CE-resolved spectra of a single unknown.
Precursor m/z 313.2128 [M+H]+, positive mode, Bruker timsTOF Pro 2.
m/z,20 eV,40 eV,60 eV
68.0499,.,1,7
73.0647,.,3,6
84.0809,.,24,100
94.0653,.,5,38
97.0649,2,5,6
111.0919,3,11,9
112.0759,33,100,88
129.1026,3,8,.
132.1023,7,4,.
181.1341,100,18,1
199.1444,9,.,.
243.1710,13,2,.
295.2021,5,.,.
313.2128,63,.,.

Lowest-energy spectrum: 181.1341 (C10H17N2O+) on top. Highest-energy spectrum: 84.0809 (C5H10N+) on top.
1. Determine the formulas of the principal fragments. 243.1710 C12H23N2O3+; 181.1341 C10H17N2O+; 112.0759 C6H10NO+; 111.0919 C6H11N2+; 94.0653 C6H8N+; 84.0809 C5H10N+
2. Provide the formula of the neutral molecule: C16H28N2O4
3. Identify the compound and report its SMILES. CCC(C)(CC(=O)O)NC(=O)C1CCN(C(=O)C(C)C)CC1
4. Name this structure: 3-methyl-3-{[1-(2-methylpropanoyl)piperidin-4-yl]formamido}pentanoic acid
